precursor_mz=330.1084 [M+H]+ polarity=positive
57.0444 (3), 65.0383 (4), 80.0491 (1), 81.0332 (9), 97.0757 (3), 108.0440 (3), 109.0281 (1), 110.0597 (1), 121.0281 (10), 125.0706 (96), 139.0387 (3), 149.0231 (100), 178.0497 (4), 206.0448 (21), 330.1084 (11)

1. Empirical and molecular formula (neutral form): C16H15N3O5
2. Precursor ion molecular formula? C16H16N3O5+
3. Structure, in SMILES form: CC(=NNC(=O)CNC(=O)c1ccc2c(c1)OCO2)c1ccco1
4. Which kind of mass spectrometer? Orbitrap ID-X
5. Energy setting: merged NCE 15/20/60
